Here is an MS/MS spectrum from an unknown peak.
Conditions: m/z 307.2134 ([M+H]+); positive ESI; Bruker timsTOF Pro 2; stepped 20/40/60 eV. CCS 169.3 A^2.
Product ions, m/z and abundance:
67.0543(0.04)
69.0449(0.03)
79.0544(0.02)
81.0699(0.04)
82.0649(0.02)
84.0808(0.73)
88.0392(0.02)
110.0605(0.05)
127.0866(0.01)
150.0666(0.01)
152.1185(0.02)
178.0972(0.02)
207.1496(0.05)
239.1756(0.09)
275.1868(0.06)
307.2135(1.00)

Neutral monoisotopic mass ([M+H]+): 307.2134 - 1.0073 = 306.2061 Da
Formula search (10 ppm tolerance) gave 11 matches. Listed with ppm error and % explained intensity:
C16H26N4O2 +1.8 ppm, 100%
C11H27ClN8 +4.6 ppm, 83%
C9H23FN10O +6.8 ppm, 96%
The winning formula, C16H26N4O2, shows a +1.8 ppm deviation and RDBE 6.
Annotated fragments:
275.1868 C15H23N4O+, loss of methanol (CH4O)
239.1756 C13H23N2O2+, loss of C3H4N2
207.1496 C12H19N2O+, loss of C4H8N2O
110.0605 C6H8NO+, loss of C10H19N3O
84.0808 C5H10N+, loss of C11H17N3O2; tetrahydropyridinium (piperidine type)
81.0699 C6H9+, loss of C10H18N4O2
67.0543 C5H7+, loss of C11H20N4O2
Bond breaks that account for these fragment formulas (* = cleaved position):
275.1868 *C1CCCCC1NC(=O)N1CCC(n2ccnc2)CC1
239.1756 *C1CCN(C(=O)NC2CCCCC2OC)CC1
207.1496 *C1CCN(C(=O)NC2CCCCC2*)CC1
110.0605 *C(=O)N1CCC(*)CC1
These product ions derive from COC1CCCCC1NC(=O)N1CCC(n2ccnc2)CC1, molecular formula C16H26N4O2.
